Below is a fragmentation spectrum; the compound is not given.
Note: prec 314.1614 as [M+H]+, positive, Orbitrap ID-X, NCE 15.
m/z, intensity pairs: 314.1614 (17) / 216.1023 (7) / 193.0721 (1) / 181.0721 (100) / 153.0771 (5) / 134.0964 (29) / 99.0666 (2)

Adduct [M+H]+ -> M = 314.1614 - 1.0073 = 313.1541 Da
Formula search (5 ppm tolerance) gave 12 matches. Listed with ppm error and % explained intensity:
C8H21ClFN9O -0.1 ppm, 97%
C16H19N5O2 +0.8 ppm, 100%
C13H20FN5O3 -2.9 ppm, 95%
C11H20ClN9 +3.5 ppm, 95%
Preferred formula C16H19N5O2 -- +0.8 ppm, RDBE 10, strongest fragment support.
Peak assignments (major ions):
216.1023 C13H14NO2+, loss of C3H6N4
181.0721 C7H9N4O2+, loss of C9H11N
153.0771 C6H9N4O+, loss of C10H11NO
134.0964 C9H12N+, loss of C7H8N4O2
Assign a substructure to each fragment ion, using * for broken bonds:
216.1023 *C(=O)C1CC(=O)N(c2ccccc2CC)C1
181.0721 *C(=O)CC(*)C(=O)Nc1n[nH]c(C)n1
134.0964 *CN(*)c1ccccc1CC
Output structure O=C(Nc1n[nH]c(C)n1)C1CC(=O)N(c2ccccc2CC)C1, formula C16H19N5O2.
